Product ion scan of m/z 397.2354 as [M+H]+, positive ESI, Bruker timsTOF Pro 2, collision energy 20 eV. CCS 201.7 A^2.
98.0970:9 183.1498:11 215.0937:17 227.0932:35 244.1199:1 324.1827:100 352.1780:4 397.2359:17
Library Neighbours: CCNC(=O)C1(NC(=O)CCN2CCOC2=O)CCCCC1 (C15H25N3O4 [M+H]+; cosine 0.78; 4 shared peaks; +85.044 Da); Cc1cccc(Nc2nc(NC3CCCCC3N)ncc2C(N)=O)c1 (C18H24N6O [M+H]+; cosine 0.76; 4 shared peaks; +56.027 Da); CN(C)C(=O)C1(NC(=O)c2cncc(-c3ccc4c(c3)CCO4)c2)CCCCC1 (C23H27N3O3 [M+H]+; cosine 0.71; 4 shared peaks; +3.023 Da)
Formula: C21H28N6O2
Fragments: 324.1827 C18H22N5O+; 227.0932 C12H11N4O+; 215.0937 C11H11N4O+
Smiles: CCNC(=O)C1(NCc2nnc3n(C)c(=O)c4cc(C)ccc4n23)CCCCC1
